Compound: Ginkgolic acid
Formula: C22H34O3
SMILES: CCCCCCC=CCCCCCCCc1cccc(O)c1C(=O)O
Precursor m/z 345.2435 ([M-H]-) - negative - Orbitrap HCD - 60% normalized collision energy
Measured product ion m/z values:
above 30% of base peak: 106.0419 119.0497 133.0653 301.2524. 5-30%: 92.0262 107.0499 121.0290 175.1121. below 5%: 120.0576 147.0813 161.0965.
